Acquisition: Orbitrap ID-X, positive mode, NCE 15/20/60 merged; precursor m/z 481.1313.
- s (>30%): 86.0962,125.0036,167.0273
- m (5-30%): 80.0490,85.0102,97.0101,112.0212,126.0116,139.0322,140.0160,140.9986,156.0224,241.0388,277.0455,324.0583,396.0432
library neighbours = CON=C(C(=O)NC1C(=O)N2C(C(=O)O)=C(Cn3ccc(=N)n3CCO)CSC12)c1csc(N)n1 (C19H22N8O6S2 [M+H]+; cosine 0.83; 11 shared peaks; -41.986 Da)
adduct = [M]+
formula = C19H25N6O5S2+
fragments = 324.0583 C12H14N5O2S2+, 167.0273 C7H7N2OS+, 126.0116 C4H4N3S+, 112.0212 C5H6NS+, 86.0962 C5H12N+
name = cefepime
smiles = n1c(C(=NOC)C(=O)NC2C(=O)N3C(C(=O)O)=C(C[N+]4(C)CCCC4)CSC23)csc1N
